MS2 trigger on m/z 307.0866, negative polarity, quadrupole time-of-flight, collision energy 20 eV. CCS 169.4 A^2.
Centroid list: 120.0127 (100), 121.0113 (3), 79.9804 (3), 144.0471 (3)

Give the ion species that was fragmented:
[M-H]-
Monoisotopic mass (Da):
308.0943
Formulas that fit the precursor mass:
C13H16N4O3S (-1.4 ppm), C9H15F2N6O2P (-7.6 ppm), C20H17ClO (-9.5 ppm); 56 CHNOPSFCl formulas within 10 ppm
Molecular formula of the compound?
C13H16N4O3S
Structure, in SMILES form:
O=S(=O)(NCc1cn(-c2ccccc2CO)nn1)C1CC1
